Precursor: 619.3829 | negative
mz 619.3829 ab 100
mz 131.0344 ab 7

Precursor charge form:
[M-H]-
Which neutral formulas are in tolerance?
C27H59F2N4O5PS (-1.6 ppm), C34H57ClN4O2S (+1.8 ppm), C35H56O9 (-3.6 ppm); 139 CHNOPSFCl formulas within 5 ppm
Write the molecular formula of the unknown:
C35H56O9
What's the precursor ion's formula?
C35H55O9-
Assigned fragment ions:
131.0344 C5H7O4-
Superclass/class:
Steroidal glycosides
Translate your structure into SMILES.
CC(=CCCC(C)C1CC(O)C2(C)C3CCC4C(C)(C)C(OC5OCC(O)C(O)C5O)CCC45CC35CC(O)C12C)C(=O)O
Identity:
(24E)-12,15-Dihydroxy-3-(pentopyranosyloxy)-9,19-cyclolanost-24-en-26-oic acid
MS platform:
Orbitrap ID-X
Energy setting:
20% (normalized)
